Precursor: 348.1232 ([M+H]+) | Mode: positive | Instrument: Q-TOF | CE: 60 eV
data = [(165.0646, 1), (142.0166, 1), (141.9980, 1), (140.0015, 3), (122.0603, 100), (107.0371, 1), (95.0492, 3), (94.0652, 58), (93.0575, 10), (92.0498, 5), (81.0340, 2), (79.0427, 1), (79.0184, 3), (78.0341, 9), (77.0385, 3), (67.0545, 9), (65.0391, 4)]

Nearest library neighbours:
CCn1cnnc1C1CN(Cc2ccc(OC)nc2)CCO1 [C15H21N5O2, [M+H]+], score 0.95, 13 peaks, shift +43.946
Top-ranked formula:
C16H18ClN5O2
Canonical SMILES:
C1CCCN1c1ncc(Cl)c(C(=O)NCc2ccc(OC)nc2)n1
